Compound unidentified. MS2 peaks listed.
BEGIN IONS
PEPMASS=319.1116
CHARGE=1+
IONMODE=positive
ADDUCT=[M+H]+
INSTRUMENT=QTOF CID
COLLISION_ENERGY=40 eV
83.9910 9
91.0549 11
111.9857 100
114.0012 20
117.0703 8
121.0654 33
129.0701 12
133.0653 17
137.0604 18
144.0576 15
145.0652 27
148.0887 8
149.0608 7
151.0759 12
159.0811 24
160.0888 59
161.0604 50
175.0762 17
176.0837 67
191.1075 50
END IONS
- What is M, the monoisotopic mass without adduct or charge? 318.1038
- Proposed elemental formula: C16H18N2O3S
- IHD? 9
- Groups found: amide; methoxy; benzene ring; thiazole
- Best-matching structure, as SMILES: COc1cc(CC2CN(C(=O)c3cscn3)C2)cc(OC)c1
- Can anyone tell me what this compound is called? 4-{3-[(3,5-dimethoxyphenyl)methyl]azetidine-1-carbonyl}-1,3-thiazole
